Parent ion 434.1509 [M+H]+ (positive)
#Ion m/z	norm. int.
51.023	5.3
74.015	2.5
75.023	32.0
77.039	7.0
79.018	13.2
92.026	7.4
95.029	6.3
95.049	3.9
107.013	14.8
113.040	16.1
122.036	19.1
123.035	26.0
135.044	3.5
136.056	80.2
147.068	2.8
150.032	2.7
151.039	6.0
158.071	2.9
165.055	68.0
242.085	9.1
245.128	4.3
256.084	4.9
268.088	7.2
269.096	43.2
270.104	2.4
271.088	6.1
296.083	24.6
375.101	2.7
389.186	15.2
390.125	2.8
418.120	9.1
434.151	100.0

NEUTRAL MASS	433.1438
CANDIDATE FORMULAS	C24H20FN3O4 (-0.4 ppm), C14H26F3N5O3S2 (+1.6 ppm), C21H27ClF3NOS (-4.1 ppm); 101 CHNOPSFCl formulas within 5 ppm
FORMULA	C24H20FN3O4
FRAGMENTS	418.120 C23H17FN3O4+; 296.083 C16H11FN3O2+; 268.088 C15H11FN3O+; 165.055 C9H9O3+; 75.023 C6H3+
GROUPS	amide, methoxy, benzene ring, pyrimidine, aryl fluoride
SMILES	COc1ccc(C(=O)Nc2ccc3nc(C)n(-c4ccc(F)cc4)c(=O)c3c2)c(OC)c1
INSTRUMENT	Orbitrap ID-X, MSn scans merged into one pseudo-MS2
COLLISION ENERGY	merged NCE 20/40/60
